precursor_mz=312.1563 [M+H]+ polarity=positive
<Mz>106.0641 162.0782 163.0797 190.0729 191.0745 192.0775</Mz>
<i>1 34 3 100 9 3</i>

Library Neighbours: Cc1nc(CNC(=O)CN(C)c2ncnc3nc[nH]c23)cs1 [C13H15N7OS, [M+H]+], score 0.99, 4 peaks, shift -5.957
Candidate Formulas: C7H18F5N7O (-0.9 ppm), C14H27ClFNOS (+1.4 ppm), C15H17N7O (-1.4 ppm), C10H17F4N7 (+2.8 ppm), C12H18FN7O2 (-5.1 ppm); 27 CHNOPSFCl formulas within 10 ppm
Formula: C15H17N7O
Fragments: 190.0729 C8H8N5O+, 162.0782 C7H8N5+
Name: 2-[methyl(7H-purin-6-yl)amino]-N-[2-(pyridin-2-yl)ethyl]acetamide
Smiles: CN(CC(=O)NCCc1ccccn1)c1ncnc2nc[nH]c12
Instrument: Bruker timsTOF Pro 2
Collision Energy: 20 eV
Ccs: 172.7
